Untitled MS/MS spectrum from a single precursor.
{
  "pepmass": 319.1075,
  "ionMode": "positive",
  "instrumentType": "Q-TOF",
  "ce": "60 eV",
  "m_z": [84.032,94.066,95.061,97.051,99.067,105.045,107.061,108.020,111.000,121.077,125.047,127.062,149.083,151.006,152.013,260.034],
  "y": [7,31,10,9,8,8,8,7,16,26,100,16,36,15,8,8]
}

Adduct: [M+H]+
Formula: C14H15ClN6O
Smiles: CC(C)Nc1n[nH]c(N)c1-c1nc(-c2ccc(Cl)cc2)no1
Name: 4-[3-(4-chlorophenyl)-1,2,4-oxadiazol-5-yl]-N3-(propan-2-yl)-1H-pyrazole-3,5-diamine
